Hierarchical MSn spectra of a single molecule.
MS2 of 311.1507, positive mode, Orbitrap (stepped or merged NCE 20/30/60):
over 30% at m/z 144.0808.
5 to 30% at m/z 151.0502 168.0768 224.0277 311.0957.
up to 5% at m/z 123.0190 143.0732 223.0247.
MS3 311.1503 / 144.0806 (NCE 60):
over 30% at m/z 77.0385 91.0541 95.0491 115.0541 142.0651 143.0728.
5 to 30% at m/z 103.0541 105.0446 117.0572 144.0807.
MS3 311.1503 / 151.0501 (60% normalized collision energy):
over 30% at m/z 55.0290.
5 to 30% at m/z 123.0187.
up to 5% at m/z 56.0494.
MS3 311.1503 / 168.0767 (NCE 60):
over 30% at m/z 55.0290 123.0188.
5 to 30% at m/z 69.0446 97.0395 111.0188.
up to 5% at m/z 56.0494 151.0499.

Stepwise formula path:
C17H19N4O2+, minus C7H9N3O2 gives C10H10N+
C17H19N4O2+, minus C10H12N2 gives C7H7N2O2+
C17H19N4O2+, minus C10H9N gives C7H10N3O2+
{"adduct": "[M+H]+", "formula": "C17H18N4O2", "smiles": "Cc1cc2cc(CNC(=O)c3cnn4c3OCCC4)ccc2[nH]1"}
